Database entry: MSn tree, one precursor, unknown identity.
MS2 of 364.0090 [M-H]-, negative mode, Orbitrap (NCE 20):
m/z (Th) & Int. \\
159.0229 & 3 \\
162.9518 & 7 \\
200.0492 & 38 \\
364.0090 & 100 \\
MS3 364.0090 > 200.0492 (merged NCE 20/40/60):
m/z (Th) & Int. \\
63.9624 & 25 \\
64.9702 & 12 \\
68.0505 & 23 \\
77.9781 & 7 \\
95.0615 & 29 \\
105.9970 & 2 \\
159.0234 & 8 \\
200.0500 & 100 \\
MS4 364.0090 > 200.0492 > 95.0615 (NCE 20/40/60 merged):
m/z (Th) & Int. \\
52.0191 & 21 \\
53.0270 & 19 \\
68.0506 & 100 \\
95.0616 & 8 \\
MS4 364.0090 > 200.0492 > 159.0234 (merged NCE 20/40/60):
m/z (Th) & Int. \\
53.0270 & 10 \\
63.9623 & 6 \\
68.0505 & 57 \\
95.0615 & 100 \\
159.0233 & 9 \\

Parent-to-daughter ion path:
C13H13Cl2FN3O2S- -(C6H3Cl2F)-> C7H10N3O2S- -(C2H3NO2S)-> C5H7N2-
C13H13Cl2FN3O2S- -(C6H3Cl2F)-> C7H10N3O2S- -(C2H3N)-> C5H7N2O2S-
Q: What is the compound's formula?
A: C13H14Cl2FN3O2S
Q: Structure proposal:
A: c1(C(C)NS(=O)(=O)c2c(C)cnn2C)cc(F)c(Cl)cc1Cl
